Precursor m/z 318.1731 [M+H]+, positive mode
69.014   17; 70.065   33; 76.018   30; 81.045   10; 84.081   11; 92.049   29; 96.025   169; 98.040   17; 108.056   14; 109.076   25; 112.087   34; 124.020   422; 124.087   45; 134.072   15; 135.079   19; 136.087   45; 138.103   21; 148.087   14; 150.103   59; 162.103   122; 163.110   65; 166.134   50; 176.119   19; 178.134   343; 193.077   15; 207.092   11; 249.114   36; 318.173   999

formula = C16H20FN5O
precursor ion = C16H21FN5O+
smiles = CC(C)c1nc(C2CCCCN2C(=O)c2ccncc2F)n[nH]1
instrument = Bruker timsTOF Pro 2
collision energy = stepped 20/40/60 eV
ccs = 174.2
